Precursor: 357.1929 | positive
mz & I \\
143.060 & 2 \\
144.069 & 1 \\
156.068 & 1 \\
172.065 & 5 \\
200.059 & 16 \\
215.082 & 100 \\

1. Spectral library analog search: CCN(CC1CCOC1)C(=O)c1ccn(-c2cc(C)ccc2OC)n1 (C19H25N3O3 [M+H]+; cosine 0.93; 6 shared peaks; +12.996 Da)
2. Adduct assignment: [M+H]+
3. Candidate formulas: C12H24N10OS (+0.3 ppm), C11H26ClFN8O2 (+1.4 ppm), C19H24N4O3 (+2.2 ppm), C17H26F2N4S (+2.8 ppm); 50 CHNOPSFCl formulas within 10 ppm
4. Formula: C19H24N4O3
5. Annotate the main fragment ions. 215.082 C12H11N2O2+; 200.059 C11H8N2O2+; 172.065 C10H8N2O+
6. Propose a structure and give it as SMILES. c1(-n2ccc(C(=O)N3CC(C(N)=O)CCC3C)n2)cc(C)ccc1OC
7. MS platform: Bruker timsTOF Pro 2
8. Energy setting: 40 eV
9. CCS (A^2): 185.1
